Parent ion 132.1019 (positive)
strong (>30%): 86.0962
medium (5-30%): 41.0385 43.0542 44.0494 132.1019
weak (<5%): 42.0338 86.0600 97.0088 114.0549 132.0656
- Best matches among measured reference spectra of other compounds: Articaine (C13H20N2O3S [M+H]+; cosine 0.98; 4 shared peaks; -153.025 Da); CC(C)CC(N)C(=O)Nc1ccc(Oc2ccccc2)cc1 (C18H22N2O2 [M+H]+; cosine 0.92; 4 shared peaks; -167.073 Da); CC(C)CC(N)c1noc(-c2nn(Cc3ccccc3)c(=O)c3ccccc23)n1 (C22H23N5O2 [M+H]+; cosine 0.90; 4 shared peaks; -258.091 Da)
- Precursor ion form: [M+H]+
- Suggest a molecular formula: C6H13NO2
- Compound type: Carboxylic acids and derivatives / Amino acids, peptides, and analogues
- Give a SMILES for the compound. CC(C)CC(N)C(=O)O
- Instrument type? Orbitrap ID-X
- Collision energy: merged NCE 15/20/60
